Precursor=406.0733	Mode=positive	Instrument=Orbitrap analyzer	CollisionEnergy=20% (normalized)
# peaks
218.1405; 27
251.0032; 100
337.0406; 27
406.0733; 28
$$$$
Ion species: [M+H]+
Neutral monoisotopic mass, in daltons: 405.0647
Possible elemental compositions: C19H13F2NO7 (0.0 ppm), C19H17Cl2N3O3 (+3.3 ppm), C26H15NS2 (+3.5 ppm), C9H15Cl2F2N9O3 (+4.3 ppm); 103 CHNOPSFCl formulas within 5 ppm
Neutral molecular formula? C19H17Cl2N3O3
What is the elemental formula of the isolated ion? C19H18Cl2N3O3+
Annotated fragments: 337.0406 C17H15Cl2O3+; 251.0032 C13H9Cl2O+
Calc. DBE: 12
What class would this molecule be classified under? Benzenoids > Benzene and substituted derivatives > Diphenylethers
What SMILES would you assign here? CC1COC(Cn2cncn2)(c2ccc(Oc3ccc(Cl)cc3)cc2Cl)O1
Which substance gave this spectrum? Difenoconazole
